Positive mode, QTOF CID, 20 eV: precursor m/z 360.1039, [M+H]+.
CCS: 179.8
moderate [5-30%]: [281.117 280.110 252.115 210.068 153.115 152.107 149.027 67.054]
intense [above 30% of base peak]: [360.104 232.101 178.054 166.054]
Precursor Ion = C16H23ClNO4S+
Fragments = 232.101 C10H18NO3S+; 178.054 C6H12NO3S+; 166.054 C5H12NO3S+
Formula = C16H22ClNO4S
Rdbe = 6
Smiles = c1ccc(Cl)c(OC2CCN(C(=O)C(C)(C)S(C)(=O)=O)CC2)c1
